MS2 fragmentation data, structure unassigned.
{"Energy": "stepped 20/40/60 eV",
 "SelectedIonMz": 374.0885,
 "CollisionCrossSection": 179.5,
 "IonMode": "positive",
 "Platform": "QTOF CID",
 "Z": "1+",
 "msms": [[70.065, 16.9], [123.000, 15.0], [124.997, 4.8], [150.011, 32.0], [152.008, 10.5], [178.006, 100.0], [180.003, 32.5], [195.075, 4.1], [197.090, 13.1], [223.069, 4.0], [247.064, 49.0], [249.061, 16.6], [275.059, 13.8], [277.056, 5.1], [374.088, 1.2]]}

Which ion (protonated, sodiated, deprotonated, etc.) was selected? [M+H]+
Neutral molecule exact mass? 373.0805
Major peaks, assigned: 275.059 C14H12ClN2O2+, 70.065 C4H8N+
To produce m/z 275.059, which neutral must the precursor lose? C2H4F3N
Formula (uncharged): C16H15ClF3N3O2
DBE: 9
Structure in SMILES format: c1ccc2c(Cl)c(C(=O)N3CCCC3C(=O)NCC(F)(F)F)[nH]c2c1
